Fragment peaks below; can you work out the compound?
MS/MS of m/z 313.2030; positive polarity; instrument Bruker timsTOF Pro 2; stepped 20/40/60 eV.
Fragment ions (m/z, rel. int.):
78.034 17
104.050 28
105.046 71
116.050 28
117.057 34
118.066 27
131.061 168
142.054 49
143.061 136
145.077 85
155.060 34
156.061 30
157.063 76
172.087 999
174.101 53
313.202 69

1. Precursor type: [M+H]+
2. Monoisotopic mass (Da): 312.1950
3. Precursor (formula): C18H25N4O+
4. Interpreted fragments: 172.087 C10H10N3+; 143.061 C9H7N2+; 142.054 C9H6N2+; 131.061 C8H7N2+; 105.046 C6H5N2+
5. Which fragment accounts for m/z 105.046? C6H5N2+
6. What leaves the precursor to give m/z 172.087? C8H15NO
7. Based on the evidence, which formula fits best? C18H24N4O
8. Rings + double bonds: 9
9. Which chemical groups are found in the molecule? tertiary amine, pyridine, pyrazole
10. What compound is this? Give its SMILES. Cn1cc(CN2CCOCC3(CCC3)C2)c(-c2cccnc2)n1
